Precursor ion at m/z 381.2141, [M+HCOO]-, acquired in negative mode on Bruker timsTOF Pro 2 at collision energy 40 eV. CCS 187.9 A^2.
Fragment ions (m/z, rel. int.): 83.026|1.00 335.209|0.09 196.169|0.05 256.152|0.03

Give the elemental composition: C17H28N4O3. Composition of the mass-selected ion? C18H29N4O5-. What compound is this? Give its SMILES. Cc1nonc1CNC(=O)N1CCCCC1C1CC(C)CCC1O.
